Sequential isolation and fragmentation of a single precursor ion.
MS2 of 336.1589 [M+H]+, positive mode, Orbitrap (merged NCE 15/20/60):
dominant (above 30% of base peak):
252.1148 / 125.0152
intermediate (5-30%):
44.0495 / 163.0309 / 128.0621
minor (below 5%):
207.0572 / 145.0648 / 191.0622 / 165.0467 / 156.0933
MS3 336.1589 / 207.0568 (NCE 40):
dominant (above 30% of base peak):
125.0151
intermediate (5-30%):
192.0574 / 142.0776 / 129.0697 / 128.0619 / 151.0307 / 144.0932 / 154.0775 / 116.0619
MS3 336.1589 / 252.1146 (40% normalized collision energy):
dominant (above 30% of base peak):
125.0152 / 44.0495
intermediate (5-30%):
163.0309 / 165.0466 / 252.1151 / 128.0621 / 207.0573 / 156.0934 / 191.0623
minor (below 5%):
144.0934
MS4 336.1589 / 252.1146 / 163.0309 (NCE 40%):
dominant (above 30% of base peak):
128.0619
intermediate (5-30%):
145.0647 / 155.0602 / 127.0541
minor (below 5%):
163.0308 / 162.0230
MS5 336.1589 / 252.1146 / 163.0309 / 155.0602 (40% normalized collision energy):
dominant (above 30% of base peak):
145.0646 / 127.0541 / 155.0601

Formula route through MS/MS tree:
C16H23ClN5O+, minus C4H11N5 gives C12H12ClO+
C16H23ClN5O+, minus C2H4N4 gives C14H19ClNO+, minus C4H11NO gives C10H8Cl+
Formula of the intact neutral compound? C16H22ClN5O. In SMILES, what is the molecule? CC(NCC1(c2ccc(Cl)cc2)CCOCC1)c1nnnn1C.
